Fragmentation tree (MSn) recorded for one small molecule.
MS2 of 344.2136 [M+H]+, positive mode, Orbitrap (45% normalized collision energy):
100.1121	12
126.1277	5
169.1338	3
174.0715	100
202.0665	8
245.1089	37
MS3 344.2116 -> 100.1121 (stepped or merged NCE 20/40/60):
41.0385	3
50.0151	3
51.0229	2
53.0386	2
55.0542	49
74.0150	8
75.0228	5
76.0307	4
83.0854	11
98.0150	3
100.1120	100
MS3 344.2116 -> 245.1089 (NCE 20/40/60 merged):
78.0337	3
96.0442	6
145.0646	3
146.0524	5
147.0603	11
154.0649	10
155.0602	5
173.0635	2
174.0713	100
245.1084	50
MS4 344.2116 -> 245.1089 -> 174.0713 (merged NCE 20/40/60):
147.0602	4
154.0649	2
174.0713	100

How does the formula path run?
C20H27FN3O+ -(C14H13FN2O)-> C6H14N+
C20H27FN3O+ -(C6H13N)-> C14H14FN2O+ -(C3H5NO)-> C11H9FN+
{"formula": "C20H26FN3O", "smiles": "CC1CCCCN1CCNC(=O)Cc1cccn1-c1ccc(F)cc1", "name": "2-[1-(4-FLUOROPHENYL)-1H-PYRROL-2-YL]-N-[2-(2-METHYLPIPERIDIN-1-YL)ETHYL]ACETAMIDE"}
